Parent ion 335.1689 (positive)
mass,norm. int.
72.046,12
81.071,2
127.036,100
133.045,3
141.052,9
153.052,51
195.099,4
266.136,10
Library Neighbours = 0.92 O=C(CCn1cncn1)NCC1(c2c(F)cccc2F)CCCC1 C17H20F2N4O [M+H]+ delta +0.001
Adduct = [M+H]+
Formula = C17H20F2N4O
Groups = amide, benzene ring, aryl fluoride
Smiles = O=C(CCn1ccnn1)NCC1(c2c(F)cccc2F)CCCC1
Instrument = Bruker timsTOF Pro 2
Collision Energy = 40 eV
Ccs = 177.4
